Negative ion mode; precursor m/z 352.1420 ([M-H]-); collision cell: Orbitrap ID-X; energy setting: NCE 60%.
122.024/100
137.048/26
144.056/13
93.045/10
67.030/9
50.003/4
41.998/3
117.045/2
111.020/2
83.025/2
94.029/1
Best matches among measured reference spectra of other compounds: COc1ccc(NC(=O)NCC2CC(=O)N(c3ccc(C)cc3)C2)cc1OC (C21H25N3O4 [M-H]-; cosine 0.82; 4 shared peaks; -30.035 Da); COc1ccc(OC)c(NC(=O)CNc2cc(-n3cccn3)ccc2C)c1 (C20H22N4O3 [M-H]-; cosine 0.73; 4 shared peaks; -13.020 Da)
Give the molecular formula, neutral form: C18H19N5O3
Can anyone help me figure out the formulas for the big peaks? 144.056 C8H6N3-, 67.030 C3H3N2-, 50.003 C3N-
Marker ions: 41.998 = cyanate
Canonical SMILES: n1ccn(-c2ncccc2CNC(=O)Nc2cc(OC)ccc2OC)c1
